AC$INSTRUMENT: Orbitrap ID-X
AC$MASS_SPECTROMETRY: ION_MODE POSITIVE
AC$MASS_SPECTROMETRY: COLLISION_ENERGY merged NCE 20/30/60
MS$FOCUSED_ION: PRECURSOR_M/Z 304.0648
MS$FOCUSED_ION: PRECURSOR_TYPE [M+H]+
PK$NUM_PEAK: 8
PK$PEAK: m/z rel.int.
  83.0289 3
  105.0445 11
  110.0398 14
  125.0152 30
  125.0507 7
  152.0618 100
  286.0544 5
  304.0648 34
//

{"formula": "C15H11ClFN3O", "fragments": "286.0544 C15H10ClFN3+, 152.0618 C7H7FN3+, 125.0152 C7H6Cl+", "neutral_losses": "H2O (water) to 286.0544", "name": "EDJ-MED-c8e7a002-13", "smiles": "c1ccc(CC(=O)Nc2n[nH]c3cccc(F)c23)cc1Cl"}
